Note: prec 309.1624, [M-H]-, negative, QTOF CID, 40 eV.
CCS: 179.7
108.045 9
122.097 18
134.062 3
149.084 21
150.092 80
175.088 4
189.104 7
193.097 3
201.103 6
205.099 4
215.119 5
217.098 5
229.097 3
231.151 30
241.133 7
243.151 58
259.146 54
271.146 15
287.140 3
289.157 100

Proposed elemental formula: C16H23FN2O3
Product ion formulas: 289.157 C16H21N2O3-; 259.146 C15H19N2O2-; 243.151 C12H20FN2O2-; 231.151 C14H19N2O-; 150.092 C9H12NO-
What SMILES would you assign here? CC(C)Cc1cc(C(=O)N2CCCC(F)(CO)C2)cc(O)n1
